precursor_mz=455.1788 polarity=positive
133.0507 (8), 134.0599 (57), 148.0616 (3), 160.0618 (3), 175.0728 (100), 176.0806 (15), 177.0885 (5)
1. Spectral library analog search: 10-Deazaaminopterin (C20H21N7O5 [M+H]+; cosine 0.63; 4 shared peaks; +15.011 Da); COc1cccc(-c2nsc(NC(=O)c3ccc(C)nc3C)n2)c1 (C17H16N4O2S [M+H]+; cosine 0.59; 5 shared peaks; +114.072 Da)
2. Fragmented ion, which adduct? [M+H]+
3. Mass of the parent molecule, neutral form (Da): 454.1713
4. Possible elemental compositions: C20H22N8O5 (+0.5 ppm), C18H24F2N8O2S (+0.9 ppm), C14H24F2N8O7 (-4.6 ppm); 123 CHNOPSFCl formulas within 5 ppm
5. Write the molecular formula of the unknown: C20H22N8O5
6. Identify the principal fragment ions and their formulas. 177.0885 C7H9N6+, 176.0806 C7H8N6+, 175.0728 C7H7N6+, 134.0599 C8H8NO+
7. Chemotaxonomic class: Carboxylic acids and derivatives / Amino acids, peptides, and analogues
8. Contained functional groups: carboxylic acid, amide, aniline nitrogen, benzene ring, pyrimidine
9. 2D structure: c1cc(C(=O)NC(CCC(=O)O)C(=O)O)ccc1N(C)Cc1cnc2nc(N)nc(N)c2n1
10. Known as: methotrexate
11. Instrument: Orbitrap ID-X
12. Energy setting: NCE 60
